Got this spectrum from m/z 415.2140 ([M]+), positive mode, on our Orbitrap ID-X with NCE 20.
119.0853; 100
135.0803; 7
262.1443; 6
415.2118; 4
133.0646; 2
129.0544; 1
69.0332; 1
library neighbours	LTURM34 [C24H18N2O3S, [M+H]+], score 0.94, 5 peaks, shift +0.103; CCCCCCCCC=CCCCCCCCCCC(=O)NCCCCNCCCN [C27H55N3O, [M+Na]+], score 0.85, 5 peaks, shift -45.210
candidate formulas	C27H29NO3 (-0.5 ppm), C19H33N3O5S (+1.1 ppm), C19H31ClFN5O2 (-1.2 ppm), C14H34ClN7O3S (+3.2 ppm), C17H30FN7O2S (-4.9 ppm); 41 CHNOPSFCl formulas within 5 ppm
formula	C27H29NO3
groups	ester; ketone; benzene ring
name	ITD-1
smiles	CCOC(=O)C1=C(C)NC2=C(C(=O)CC(C)(C)C2)C1c1ccc(-c2ccccc2)cc1
